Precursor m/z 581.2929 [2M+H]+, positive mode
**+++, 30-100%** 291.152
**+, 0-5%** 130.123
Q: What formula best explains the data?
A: C16H19FN2O2
Q: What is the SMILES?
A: c1(F)cccc2[nH]cc(C(=O)N3CCC(C)(COC)C3)c12
Q: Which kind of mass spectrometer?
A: Bruker timsTOF Pro 2
Q: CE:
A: 20 eV
Q: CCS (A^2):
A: 237.5
